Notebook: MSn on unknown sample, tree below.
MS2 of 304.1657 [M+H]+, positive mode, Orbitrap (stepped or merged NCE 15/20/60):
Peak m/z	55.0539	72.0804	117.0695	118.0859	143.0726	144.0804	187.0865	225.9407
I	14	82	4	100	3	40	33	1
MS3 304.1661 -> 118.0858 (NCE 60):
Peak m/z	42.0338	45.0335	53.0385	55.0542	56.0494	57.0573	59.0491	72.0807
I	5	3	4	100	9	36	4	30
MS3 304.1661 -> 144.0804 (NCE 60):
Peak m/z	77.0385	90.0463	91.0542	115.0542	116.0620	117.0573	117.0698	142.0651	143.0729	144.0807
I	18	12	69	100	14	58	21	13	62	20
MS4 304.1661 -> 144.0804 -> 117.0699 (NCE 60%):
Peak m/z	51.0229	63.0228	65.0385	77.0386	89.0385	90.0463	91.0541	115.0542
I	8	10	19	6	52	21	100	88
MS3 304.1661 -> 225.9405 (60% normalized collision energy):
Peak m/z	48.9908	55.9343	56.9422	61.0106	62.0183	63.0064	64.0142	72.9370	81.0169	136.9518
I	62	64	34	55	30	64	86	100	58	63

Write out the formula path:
C16H22N3O3+ -(C11H10N2O)-> C5H12NO2+
C16H22N3O3+ -(C6H12N2O3)-> C10H10N+ -(CHN)-> C9H9+
Question: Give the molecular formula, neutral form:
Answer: C16H21N3O3
Question: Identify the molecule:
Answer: N-{[2-(1H-indol-3-yl)ethyl]carbamoyl}-L-valine
Question: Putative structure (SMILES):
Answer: CC(C)C(NC(=O)NCCc1c[nH]c2ccccc12)C(=O)O
